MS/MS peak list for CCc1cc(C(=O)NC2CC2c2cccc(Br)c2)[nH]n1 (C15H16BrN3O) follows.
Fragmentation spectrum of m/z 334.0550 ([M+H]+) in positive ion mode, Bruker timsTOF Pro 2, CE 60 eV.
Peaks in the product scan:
67.0290 [3] [C3H3N2+]; 80.0372 [2] [C4H4N2+]; 108.0326 [9] [C5H4N2O+]; 115.0542 [11] [C9H7+]; 116.0623 [12] [C9H8+]; 123.0558 [100] [C6H7N2O+]
